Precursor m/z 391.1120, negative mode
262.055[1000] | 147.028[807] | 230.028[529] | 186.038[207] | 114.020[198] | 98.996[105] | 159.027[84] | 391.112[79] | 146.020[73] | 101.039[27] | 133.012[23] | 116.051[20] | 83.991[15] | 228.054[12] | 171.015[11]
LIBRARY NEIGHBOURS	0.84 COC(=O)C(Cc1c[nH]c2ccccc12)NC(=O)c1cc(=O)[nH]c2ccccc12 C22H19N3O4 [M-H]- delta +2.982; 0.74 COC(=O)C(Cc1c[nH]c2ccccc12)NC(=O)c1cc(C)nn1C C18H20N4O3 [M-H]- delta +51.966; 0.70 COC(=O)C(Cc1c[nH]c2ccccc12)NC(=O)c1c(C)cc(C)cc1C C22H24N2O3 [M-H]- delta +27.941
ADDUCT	[M-H]-
NEUTRAL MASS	392.1195
CANDIDATE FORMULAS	C22H20N2O3S (-0.5 ppm), C16H21N6O2PS (+2.2 ppm), C15H27Cl2FO6 (+6.1 ppm); 162 CHNOPSFCl formulas within 10 ppm
FORMULA	C22H20N2O3S
FRAGMENTS	262.055 C13H12NO3S-, 230.028 C12H8NO2S-, 186.038 C11H8NS-, 159.027 C10H7S-, 147.028 C9H7S-, 146.020 C9H6S-, 114.020 C4H4NO3-
NAME	methyl (2R)-3-(1H-indol-3-yl)-2-[(3-methyl-1-benzothiophen-2-yl)formamido]propanoate
SMILES	O=C(NC(Cc1c[nH]c2ccccc12)C(=O)OC)c1sc2ccccc2c1C
INSTRUMENT	Bruker timsTOF Pro 2
COLLISION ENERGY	stepped 20/40/60 eV
CCS	192.8
